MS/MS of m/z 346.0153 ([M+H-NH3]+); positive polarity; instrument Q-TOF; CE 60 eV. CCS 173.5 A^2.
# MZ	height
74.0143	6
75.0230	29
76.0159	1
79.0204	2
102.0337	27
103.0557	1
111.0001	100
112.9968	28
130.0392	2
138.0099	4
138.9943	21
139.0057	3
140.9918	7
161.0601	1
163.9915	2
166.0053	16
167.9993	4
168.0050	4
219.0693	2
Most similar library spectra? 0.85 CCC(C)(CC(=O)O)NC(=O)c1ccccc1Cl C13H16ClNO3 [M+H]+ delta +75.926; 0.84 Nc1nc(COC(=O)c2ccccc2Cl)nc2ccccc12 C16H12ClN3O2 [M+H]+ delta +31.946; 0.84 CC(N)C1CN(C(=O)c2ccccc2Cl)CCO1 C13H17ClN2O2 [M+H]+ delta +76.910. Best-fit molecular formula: C16H12Cl2N4O2. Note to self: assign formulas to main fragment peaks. 166.0053 C8H5ClNO+, 139.0057 C6H4ClN2+, 138.9943 C7H4ClO+, 138.0099 C7H5ClN+, 111.0001 C6H4Cl+, 102.0337 C7H4N+, 75.0230 C6H3+, 74.0143 C6H2+. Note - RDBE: 12. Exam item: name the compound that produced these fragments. 4-chloro-2-({[5-(3-chlorophenyl)-1,2,4-oxadiazol-3-yl]methyl}amino)benzamide. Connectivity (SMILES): NC(=O)c1ccc(Cl)cc1NCc1noc(-c2cccc(Cl)c2)n1.
